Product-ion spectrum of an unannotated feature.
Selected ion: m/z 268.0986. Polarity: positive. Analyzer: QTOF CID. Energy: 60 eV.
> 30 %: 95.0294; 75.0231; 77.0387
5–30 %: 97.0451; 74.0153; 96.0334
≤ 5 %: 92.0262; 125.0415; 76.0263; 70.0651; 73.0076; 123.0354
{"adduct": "[M+H]+", "fragments": "95.0294 C6H4F+; 77.0387 C6H5+; 75.0231 C6H3+", "formula": "C13H14FNO4", "groups": "carboxylic acid; amide; benzene ring; aryl fluoride", "smiles": "O=C(O)CN(C(=O)COc1ccccc1F)C1CC1", "name": "2-[N-cyclopropyl-2-(2-fluorophenoxy)acetamido]acetic acid"}
